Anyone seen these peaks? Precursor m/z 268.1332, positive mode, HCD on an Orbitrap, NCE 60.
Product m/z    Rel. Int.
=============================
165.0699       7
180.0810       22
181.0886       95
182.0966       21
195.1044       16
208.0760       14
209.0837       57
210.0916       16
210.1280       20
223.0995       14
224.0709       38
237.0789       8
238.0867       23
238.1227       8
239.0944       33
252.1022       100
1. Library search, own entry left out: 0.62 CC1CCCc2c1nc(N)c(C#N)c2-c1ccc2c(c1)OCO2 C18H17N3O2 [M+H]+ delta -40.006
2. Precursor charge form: [M+H]+
3. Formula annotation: C17H17NO2
4. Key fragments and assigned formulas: 252.1022 C16H14NO2+, 239.0944 C15H13NO2+, 238.0867 C15H12NO2+, 224.0709 C14H10NO2+, 209.0837 C14H11NO+, 182.0966 C13H12N+, 181.0886 C13H11N+, 180.0810 C13H10N+
5. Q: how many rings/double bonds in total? 10
6. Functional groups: aniline nitrogen, benzene ring
7. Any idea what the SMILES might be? CCc1cccc2c1N(C)Cc1cc3c(cc1-2)OCO3
8. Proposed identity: HLY78
